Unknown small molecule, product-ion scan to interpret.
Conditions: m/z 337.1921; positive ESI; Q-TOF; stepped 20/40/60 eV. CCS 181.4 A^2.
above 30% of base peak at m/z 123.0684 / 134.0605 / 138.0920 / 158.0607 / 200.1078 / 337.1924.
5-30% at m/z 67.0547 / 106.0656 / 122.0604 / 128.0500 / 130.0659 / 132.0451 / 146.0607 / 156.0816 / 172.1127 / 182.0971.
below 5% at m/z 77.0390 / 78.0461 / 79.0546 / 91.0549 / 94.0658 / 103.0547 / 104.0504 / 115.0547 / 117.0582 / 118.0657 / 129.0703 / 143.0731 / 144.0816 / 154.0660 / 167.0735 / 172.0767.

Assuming [M+H]+, subtracting the adduct gives 337.1921 - 1.0073 = 336.1848 Da for the neutral.
Candidates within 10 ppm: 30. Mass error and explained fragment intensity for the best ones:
C18H25FN2O3 -0.3 ppm, 96%
C21H24N2O2 +3.1 ppm, 99%
C14H21FN8O +7.7 ppm, 99%
Tied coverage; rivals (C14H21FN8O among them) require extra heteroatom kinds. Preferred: C21H24N2O2, +3.1 ppm, RDBE 11.
Annotated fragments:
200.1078 C13H14NO+, loss of C8H11NO
158.0607 C10H8NO+, loss of C11H17NO
138.0920 C8H12NO+, loss of C13H13NO
134.0605 C8H8NO+, loss of C13H17NO
123.0684 C7H9NO+, loss of C14H16NO
Bond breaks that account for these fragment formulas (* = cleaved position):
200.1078 *C1CCC2(CC1)C(=O)Nc1ccccc12
138.0920 *Nc1cc(C)ccc1OC
134.0605 *Nc1cc(C)ccc1OC
Answer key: 4-[(2-methoxy-5-methylphenyl)amino]-1',2'-dihydrospiro[cyclohexane-1,3'-indol]-2'-one (C21H24N2O2); SMILES COc1ccc(C)cc1NC1CCC2(CC1)C(=O)Nc1ccccc12
